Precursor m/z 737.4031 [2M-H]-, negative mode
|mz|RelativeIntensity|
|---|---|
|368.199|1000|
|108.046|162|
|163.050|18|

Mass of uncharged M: 369.2052. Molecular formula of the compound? C21H27N3O3. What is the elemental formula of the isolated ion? C42H53N6O6-. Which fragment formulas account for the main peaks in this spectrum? 368.199 C21H26N3O3-, 108.046 C6H6NO-. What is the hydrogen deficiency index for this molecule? 10. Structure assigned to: 4-methyl-6-oxo-N-({4-[(1-phenylethyl)amino]oxan-4-yl}methyl)-1,6-dihydropyridine-3-carboxamide. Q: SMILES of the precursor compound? Cc1cc(=O)[nH]cc1C(=O)NCC1(NC(C)c2ccccc2)CCOCC1. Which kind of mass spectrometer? Bruker timsTOF Pro 2. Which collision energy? 60 eV. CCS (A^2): 279.7.
